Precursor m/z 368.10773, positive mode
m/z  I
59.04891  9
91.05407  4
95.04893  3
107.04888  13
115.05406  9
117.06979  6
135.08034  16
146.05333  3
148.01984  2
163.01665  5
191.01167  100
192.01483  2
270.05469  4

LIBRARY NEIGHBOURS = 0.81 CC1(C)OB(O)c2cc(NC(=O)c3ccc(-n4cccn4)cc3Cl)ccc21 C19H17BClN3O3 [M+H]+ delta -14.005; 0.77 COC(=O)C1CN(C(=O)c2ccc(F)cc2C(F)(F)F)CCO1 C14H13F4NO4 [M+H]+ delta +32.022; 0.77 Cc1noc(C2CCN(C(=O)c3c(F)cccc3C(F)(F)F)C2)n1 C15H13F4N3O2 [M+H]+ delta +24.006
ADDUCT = [M+H]+
FORMULA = C17H14BF4NO3
CLASS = Benzene and substituted derivatives / Trifluoromethylbenzenes
GROUPS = amide; benzene ring; trifluoromethyl; aryl fluoride
NAME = Acoziborole
SMILES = CC1(C)OB(O)c2cc(NC(=O)c3ccc(F)cc3C(F)(F)F)ccc21
INSTRUMENT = Orbitrap ID-X
COLLISION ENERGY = 60% (normalized)
